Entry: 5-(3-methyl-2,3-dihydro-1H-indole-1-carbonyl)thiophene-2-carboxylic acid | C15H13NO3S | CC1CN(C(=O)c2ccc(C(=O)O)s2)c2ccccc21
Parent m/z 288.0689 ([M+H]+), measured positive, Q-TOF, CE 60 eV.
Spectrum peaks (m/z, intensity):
Abundant, above 30% of base peak: 82.995 110.990 154.980
Less abundant, 5-30%: 115.055 117.058 118.065
Low abundance, below 5%: 116.052
Ion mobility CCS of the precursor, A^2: 164.1
